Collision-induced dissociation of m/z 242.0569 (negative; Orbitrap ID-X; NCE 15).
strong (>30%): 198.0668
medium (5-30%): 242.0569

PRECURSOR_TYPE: [M-H]-
Which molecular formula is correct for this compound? C12H9N3O3
Which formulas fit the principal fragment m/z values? 198.0668 C11H8N3O-
Putative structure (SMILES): Cn1c(C(=O)O)cc2c(=O)n3ccccc3nc21
